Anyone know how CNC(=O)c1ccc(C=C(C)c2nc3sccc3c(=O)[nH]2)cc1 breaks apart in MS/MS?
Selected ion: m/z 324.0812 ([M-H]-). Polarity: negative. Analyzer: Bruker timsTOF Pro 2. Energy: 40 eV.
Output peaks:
strong (>30%): 324.0812 [C17H14N3O2S-]
medium (5-30%): 142.0659 150.9971 [C6H3N2OS-] 197.0722 199.0876 222.0383 224.0538 265.0439 [C15H9N2OS-] 266.0516 [C15H10N2OS-] 267.0593 [C15H11N2OS-] 322.0655
weak (<5%): 95.9906 165.0124 279.0590 [C16H11N2OS-] 292.0544 [C16H10N3OS-] 308.0505 [C16H10N3O2S-]
Collision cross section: 197.8
